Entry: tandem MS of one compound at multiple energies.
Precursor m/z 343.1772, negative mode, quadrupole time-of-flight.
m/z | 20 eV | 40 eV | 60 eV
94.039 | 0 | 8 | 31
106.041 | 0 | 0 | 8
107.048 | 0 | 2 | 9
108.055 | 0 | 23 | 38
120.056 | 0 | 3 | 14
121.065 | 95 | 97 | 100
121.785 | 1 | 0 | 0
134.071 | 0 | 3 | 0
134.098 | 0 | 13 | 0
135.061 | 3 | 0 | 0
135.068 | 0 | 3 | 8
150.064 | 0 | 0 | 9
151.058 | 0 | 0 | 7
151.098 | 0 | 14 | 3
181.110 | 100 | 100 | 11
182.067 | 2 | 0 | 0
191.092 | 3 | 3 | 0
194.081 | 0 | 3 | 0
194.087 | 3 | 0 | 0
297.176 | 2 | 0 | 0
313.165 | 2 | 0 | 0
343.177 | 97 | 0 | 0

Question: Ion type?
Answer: [M-H]-
Question: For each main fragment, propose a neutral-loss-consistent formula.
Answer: 151.098 C7H11N4-, 134.098 C9H12N-, 121.065 C8H9O-, 120.056 C6H6N3-, 108.055 C5H6N3-
Question: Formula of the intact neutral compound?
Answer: C18H24N4O3
Question: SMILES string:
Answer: Cc1cccc(C)c1OCC(=O)N(C)CC1OCCC1c1ncn[nH]1
